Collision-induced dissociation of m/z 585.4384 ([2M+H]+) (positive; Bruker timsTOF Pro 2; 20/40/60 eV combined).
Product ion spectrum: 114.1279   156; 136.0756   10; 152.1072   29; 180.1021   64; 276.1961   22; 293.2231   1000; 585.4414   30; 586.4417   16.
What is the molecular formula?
C17H28N2O2
Does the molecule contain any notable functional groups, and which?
amide, lactam, long alkyl chain
Deduced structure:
O=C1CC(C(=O)N2CCCCCCC2)C2CCCCC2N1
